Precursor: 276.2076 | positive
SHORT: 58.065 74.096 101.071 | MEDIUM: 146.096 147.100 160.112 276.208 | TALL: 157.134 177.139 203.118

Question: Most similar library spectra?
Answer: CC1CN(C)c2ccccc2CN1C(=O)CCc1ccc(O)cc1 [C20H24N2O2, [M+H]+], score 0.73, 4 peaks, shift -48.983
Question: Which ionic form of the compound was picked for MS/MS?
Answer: [M+H]+
Question: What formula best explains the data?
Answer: C16H25N3O
Question: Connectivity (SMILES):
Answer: C(C)(CC)NC(=O)NCC(C)N1CCc2ccccc21
Question: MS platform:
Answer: Orbitrap ID-X
Question: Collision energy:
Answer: NCE 20%
